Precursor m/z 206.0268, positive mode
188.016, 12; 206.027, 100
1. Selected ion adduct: [M+H]+
2. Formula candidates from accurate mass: C10H7NO2S (-1.1 ppm), C4H6F3NO5 (-1.4 ppm), C5H8ClN5S (+3.1 ppm), C7H5F2NO4 (+4.2 ppm); 5 CHNOPSFCl formulas within 5 ppm
3. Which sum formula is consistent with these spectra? C10H7NO2S
4. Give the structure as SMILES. O=C(O)c1ncsc1-c1ccccc1
5. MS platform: Orbitrap ID-X
6. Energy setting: NCE 20%
